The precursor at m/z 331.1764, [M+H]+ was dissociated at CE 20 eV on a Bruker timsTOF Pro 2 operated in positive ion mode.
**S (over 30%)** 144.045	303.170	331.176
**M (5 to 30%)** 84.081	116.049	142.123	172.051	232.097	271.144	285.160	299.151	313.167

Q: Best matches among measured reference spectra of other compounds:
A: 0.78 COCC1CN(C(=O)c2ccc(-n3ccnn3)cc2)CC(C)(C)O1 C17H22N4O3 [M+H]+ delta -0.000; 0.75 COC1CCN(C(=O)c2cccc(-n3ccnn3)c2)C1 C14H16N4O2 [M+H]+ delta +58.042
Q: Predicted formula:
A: C17H22N4O3
Q: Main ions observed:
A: 313.167 C17H21N4O2+; 299.151 C16H19N4O2+; 172.051 C9H6N3O+; 144.045 C9H6NO+; 84.081 C5H10N+
Q: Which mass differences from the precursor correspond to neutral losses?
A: H2O (water) to 313.167, CH4O (methanol) to 299.151
Q: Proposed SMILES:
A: COCC1CN(C(=O)c2cccc(-n3ccnn3)c2)CC(C)(C)O1
Q: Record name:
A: 6-(methoxymethyl)-2,2-dimethyl-4-[3-(1H-1,2,3-triazol-1-yl)benzoyl]morpholine
